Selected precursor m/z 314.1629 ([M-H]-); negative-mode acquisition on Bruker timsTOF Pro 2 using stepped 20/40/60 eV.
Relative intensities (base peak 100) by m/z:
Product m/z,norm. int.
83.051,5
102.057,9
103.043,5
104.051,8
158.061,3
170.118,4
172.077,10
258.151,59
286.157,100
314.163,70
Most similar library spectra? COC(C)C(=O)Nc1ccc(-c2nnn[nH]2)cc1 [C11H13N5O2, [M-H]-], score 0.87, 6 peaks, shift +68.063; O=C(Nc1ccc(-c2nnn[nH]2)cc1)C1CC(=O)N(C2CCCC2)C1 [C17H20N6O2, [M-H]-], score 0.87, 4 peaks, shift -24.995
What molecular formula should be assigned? C16H21N5O2
Main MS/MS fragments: 172.077 C11H10NO-, 170.118 C9H16NO2-, 104.051 C7H6N-, 103.043 C7H5N-, 102.057 C4H8NO2-, 83.051 C5H7O-
Substructure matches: amide, benzene ring
Structure, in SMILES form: C(CC)(OC1CCCC1)C(=O)Nc1ccc(-c2nnn[nH]2)cc1
